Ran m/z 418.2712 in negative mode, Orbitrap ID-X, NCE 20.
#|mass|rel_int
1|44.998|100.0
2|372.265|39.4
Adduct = [M+HCOO]-
Candidate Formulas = C22H35N3O2 (+0.2 ppm), C12H33F2N9O2 (+1.3 ppm), C17H35F4N3O (+3.7 ppm), C15H32FN9O (+4.3 ppm); 9 CHNOPSFCl formulas within 5 ppm
Formula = C22H35N3O2
Smiles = Cc1[nH]c(C(=O)N2CCC(CC(=O)NC3CCCCCC3)CC2)c(C)c1C
